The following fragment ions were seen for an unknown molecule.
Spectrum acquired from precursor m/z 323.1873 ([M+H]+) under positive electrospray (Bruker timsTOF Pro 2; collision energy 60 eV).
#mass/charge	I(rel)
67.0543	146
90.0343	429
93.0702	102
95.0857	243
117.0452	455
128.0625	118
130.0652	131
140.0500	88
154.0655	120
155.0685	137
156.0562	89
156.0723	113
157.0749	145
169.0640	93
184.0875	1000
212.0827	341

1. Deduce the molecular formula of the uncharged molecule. C19H22N4O
2. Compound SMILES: O=C(c1ccc(-c2nc(C3CC3)n[nH]2)cc1)N1CC2CCCC2C1
3. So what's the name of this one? 3-cyclopropyl-5-(4-{octahydrocyclopenta[c]pyrrole-2-carbonyl}phenyl)-1H-1,2,4-triazole
